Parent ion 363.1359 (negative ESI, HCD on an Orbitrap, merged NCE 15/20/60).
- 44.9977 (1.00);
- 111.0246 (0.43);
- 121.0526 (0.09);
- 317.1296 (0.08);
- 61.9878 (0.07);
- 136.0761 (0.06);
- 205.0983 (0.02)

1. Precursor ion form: [M+HCOO]-
2. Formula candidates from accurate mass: C17H19FN2O3 (-0.9 ppm), C18H23O3P (-2.5 ppm), C12H22N4O4S (+4.8 ppm); 23 CHNOPSFCl formulas within 5 ppm
3. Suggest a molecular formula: C17H19FN2O3
4. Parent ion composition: C18H20FN2O5-
5. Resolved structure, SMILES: c1(F)ccc(OCCNC(=O)Nc2cc(C)ccc2OC)cc1
